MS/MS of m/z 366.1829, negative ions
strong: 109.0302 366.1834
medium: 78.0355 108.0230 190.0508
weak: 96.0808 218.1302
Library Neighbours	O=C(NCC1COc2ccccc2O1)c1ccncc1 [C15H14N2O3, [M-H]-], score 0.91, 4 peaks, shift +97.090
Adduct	[M-H]-
Neutral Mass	367.1896
Formula	C21H25N3O3
Fragments	190.0508 C10H8NO3-, 109.0302 C6H5O2-, 78.0355 C5H4N-
Smiles	O=C(NCC1COc2ccccc2O1)N1CCCCCC1c1ccncc1
Instrument	Bruker timsTOF Pro 2
Collision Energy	stepped 20/40/60 eV
Ccs	194.9
